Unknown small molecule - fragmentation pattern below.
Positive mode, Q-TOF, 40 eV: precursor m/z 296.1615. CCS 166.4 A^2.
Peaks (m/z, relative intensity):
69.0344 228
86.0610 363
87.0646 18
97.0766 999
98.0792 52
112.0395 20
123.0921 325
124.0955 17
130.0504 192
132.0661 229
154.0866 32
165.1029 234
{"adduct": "[M+H]+", "neutral_mass": "295.1532", "precursor_ion": "C14H22N3O4+", "formula": "C14H21N3O4", "smiles": "Cc1cc(C)n(C(C)CC(=O)N2CCOC(C(=O)O)C2)n1", "name": "4-[3-(3,5-dimethyl-1H-pyrazol-1-yl)butanoyl]morpholine-2-carboxylic acid"}
